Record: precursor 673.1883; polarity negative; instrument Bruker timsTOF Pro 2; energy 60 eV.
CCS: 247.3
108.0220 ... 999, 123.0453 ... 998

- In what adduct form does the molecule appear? [2M-H]-
- Formula: C16H19NO5S
- RDBE: 8
- Putative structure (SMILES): COc1ccc(OCCS(=O)(=O)N(C)c2ccc(O)cc2)cc1
